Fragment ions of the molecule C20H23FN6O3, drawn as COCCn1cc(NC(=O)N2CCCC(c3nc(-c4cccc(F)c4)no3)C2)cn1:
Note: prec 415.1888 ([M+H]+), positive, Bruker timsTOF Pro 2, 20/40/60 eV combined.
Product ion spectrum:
strong (>30%): 415.190 246.104 168.077 163.031
medium (5-30%): 274.099 248.120 149.052 136.051 95.030 94.066 84.081
weak (<5%): 138.055 135.036 110.060 109.040 81.045
